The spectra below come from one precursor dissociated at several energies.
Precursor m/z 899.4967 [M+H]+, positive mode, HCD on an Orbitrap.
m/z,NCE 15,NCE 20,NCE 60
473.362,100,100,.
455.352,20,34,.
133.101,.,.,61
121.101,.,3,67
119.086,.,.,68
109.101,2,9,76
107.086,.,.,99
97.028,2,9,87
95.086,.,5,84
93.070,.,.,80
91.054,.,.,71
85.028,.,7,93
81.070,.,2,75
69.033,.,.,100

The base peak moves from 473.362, C30H49O4+, at the lowest energy to 69.033, C4H5O+, at the highest.
Q: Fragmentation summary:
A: 473.362 C30H49O4+, 455.352 C30H47O3+, 109.101 C8H13+, 107.086 C8H11+, 97.028 C5H5O2+, 95.086 C7H11+, 93.070 C7H9+, 91.054 C7H7+
Q: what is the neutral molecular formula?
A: C46H74O17
Q: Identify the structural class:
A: Lipids and lipid-like molecules > Prenol lipids
Q: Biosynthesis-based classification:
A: Terpenoids; Triterpenoids; Dammarane and Protostane triterpenoids
Q: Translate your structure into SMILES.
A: CC(C)=CC1COC23CC4(CO2)C(CCC2C5(C)CCC(OC6OCC(O)C(OC7OC(CO)C(O)C(O)C7O)C6OC6OC(CO)C(O)C6O)C(C)(C)C5CCC24C)C3C1(C)O
Q: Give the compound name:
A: Bacopasaponin C
Q: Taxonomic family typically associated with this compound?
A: Plantaginaceae
